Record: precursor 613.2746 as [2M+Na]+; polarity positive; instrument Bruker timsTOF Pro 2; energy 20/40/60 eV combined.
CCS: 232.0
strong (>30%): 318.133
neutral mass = 295.1433
formula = C16H17N5O
precursor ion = C32H34N10NaO2+
fragments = 318.133 C16H17N5NaO+
